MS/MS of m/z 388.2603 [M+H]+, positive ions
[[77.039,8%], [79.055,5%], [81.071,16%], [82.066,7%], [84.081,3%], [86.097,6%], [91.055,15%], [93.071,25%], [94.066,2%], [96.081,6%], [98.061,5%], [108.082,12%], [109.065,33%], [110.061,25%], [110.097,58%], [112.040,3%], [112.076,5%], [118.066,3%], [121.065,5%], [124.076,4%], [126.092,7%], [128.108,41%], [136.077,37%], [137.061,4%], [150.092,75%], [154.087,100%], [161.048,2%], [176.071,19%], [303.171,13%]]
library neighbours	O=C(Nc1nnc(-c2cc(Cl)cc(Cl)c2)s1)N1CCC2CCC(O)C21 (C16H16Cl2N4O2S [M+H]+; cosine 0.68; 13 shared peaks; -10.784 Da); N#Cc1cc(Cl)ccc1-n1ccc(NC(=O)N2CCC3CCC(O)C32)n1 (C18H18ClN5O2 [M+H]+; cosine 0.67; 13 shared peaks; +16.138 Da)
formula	C22H33N3O3
diagnostic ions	91.055 = benzyl/tropylium
smiles	COc1ccccc1C(CNC(=O)N1CCC(O)CC12CC2)N1CCCCC1
instrument	Bruker timsTOF Pro 2
collision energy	40 eV
ccs	197.7
